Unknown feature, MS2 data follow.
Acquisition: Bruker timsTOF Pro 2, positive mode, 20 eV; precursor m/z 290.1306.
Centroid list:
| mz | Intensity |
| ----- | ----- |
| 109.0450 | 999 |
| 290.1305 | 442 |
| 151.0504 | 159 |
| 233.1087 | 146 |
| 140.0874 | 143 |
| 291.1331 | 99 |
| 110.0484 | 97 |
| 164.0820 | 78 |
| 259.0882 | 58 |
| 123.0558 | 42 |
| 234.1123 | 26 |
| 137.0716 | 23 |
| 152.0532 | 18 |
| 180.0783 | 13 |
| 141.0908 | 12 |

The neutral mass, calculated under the [M+H]+ assumption, is 290.1306 - 1.0073 = 289.1233 Da.
Filtering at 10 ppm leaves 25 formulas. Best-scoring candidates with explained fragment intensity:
C12H17F2N3O3 -1.6 ppm, 82%
C15H16FN3O2 +2.3 ppm, 92%
C10H17ClFN7 +5.3 ppm, 83%
C12H20FN3O2S -9.3 ppm, 82%
Looks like C15H16FN3O2 is the answer: fragments fit, +2.3 ppm, RDBE 9.
Consistent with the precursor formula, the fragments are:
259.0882 C14H12FN2O2+, loss of methylamine (CH5N)
164.0820 C8H10N3O+, loss of C7H7FO
151.0504 C7H7N2O2+, loss of C8H10FN
140.0874 C8H11FN+, loss of C7H6N2O2
123.0558 C6H7N2O+, loss of C9H10FNO
109.0450 C7H6F+, loss of C8H11N3O2; fluorobenzyl
Likely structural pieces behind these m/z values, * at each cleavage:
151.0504 *C(=O)c1nc(C)c(C)[nH]c1=O
140.0874 *N(C)Cc1ccccc1F
123.0558 *c1nc(C)c(C)[nH]c1=O
109.0450 *Cc1ccccc1F
Output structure c1ccc(CN(C)C(=O)c2nc(C)c(C)[nH]c2=O)c(F)c1, formula C15H16FN3O2.
